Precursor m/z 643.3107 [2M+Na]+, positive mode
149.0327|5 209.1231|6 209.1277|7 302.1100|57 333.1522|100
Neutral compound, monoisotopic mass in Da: 310.1617. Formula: C12H21F3N4O2. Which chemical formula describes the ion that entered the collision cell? C24H42F6N8NaO4+. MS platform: Bruker timsTOF Pro 2. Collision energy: 20/40/60 eV combined. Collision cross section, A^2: 265.8.
